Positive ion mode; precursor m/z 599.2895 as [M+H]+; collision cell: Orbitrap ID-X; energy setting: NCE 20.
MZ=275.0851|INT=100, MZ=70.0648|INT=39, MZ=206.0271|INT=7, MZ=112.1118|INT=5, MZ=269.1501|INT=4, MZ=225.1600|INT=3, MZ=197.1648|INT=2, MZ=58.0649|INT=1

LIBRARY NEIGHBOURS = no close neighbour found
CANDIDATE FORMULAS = C31H42N4O6S (-0.5 ppm), C33H47N2O2PS2 (+0.9 ppm), C23H44ClFN8O5S (-1.0 ppm), C22H42F4N4O10 (-2.5 ppm), C21H43ClF4N8O3S (+3.1 ppm); 260 CHNOPSFCl formulas within 5 ppm
FORMULA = C31H42N4O6S
FRAGMENTS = 275.0851 C14H15N2O2S+; 269.1501 C13H21N2O4+; 206.0271 C10H8NO2S+; 112.1118 C7H14N+; 70.0648 C4H8N+
DIAGNOSTIC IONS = 70.0648 = pyrrolinium (proline/pyrrolidine immonium)
SMILES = CC(C(=O)NC(C(=O)N1CCCC1c1nc(C(=O)c2cccc(O)c2)cs1)C1CCCCC1)N(C)C(=O)OC(C)(C)C
NAME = cIAP1 ligand 1
